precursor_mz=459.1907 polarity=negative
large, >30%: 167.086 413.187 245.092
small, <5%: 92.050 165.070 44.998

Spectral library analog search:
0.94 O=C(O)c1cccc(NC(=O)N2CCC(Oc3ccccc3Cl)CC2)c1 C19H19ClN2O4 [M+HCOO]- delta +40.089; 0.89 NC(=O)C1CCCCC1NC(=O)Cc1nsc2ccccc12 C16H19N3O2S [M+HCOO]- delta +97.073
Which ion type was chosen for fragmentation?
[M+HCOO]-
Which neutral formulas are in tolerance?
C19H37ClFO2PS (+0.1 ppm), C11H24F6N8O2 (-0.3 ppm), C26H26N2O3 (-4.5 ppm), C20H32FN2O2PS (+4.5 ppm); 57 CHNOPSFCl formulas within 5 ppm
Which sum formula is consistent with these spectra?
C26H26N2O3
Major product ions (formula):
413.187 C26H25N2O3-; 245.092 C13H13N2O3-; 167.086 C13H11-; 92.050 C6H6N-
Canonical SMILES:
O=C(NCC1CCCO1)c1cccc(NC(=O)C(c2ccccc2)c2ccccc2)c1
MS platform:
Orbitrap ID-X
Energy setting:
merged NCE 15/20/60
